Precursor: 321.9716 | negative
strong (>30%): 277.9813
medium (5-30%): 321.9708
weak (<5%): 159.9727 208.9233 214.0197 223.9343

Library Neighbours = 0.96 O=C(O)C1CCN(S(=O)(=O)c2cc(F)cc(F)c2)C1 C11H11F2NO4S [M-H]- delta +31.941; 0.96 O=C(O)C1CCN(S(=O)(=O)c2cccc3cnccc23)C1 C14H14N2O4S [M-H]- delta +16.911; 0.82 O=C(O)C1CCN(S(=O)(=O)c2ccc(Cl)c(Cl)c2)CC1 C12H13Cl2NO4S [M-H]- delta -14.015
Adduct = [M-H]-
Formula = C11H11Cl2NO4S
Precursor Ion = C11H10Cl2NO4S-
Fragments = 277.9813 C10H10Cl2NO2S-; 223.9343 C6H4Cl2NO2S-
Smiles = c1(Cl)cc(Cl)cc(S(=O)(=O)N2CCC(C(=O)O)C2)c1
Name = 1-(3,5-dichlorobenzenesulfonyl)pyrrolidine-3-carboxylic acid
Instrument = Bruker timsTOF Pro 2
Collision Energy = 20 eV
Ccs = 172.2
